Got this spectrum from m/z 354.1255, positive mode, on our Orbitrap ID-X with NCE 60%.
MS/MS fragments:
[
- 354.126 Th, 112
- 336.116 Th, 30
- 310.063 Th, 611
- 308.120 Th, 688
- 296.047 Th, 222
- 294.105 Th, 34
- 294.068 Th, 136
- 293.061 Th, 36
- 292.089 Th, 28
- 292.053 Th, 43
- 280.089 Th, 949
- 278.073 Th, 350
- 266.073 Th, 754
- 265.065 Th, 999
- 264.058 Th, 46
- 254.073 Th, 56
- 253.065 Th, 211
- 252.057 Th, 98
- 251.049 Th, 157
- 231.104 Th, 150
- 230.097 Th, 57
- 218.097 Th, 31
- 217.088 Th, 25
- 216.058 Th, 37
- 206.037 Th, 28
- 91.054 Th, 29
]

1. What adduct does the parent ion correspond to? [M+H]+
2. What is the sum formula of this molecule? C21H20ClNO2
3. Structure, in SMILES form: C(CC)C(C(=O)O)c1c(C)nc2ccc(Cl)cc2c1-c1ccccc1
4. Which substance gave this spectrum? HIV-1 integrase inhibitor 2
